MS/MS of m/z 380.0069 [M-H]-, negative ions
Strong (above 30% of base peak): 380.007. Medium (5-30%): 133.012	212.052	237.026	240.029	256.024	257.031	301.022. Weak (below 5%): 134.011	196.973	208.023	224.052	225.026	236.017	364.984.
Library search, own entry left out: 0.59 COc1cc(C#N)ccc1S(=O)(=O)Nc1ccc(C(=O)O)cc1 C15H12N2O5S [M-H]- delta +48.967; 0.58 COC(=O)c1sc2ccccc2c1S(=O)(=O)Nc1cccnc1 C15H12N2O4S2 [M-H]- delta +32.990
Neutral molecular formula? C16H12FNO5S2
Annotate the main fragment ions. 196.973 C8H5O2S2-; 133.012 C8H5S-
Neutral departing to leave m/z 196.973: C8H6FNO3
Q: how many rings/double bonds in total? 11
What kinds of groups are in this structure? carboxylic acid, methoxy, aniline nitrogen, sulfonamide, benzene ring, thiophene, aryl fluoride
What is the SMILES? COc1cc(C(=O)O)c(F)cc1NS(=O)(=O)c1csc2ccccc12
Substance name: 4-(1-benzothiophene-3-sulfonamido)-2-fluoro-5-methoxybenzoic acid
Instrument: Bruker timsTOF Pro 2
Which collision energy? 20/40/60 eV combined
CCS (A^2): 179.2
